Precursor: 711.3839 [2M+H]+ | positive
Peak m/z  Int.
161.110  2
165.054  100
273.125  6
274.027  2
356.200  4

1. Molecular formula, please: C20H25N3O3
2. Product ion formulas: 165.054 C9H9O3+
3. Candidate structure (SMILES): COc1ccc(C(=O)N2CCC(NCc3ccccn3)CC2)c(OC)c1
4. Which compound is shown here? 1-(2,4-dimethoxybenzoyl)-N-[(pyridin-2-yl)methyl]piperidin-4-amine
5. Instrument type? Bruker timsTOF Pro 2
6. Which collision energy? 60 eV
7. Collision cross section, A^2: 277.1
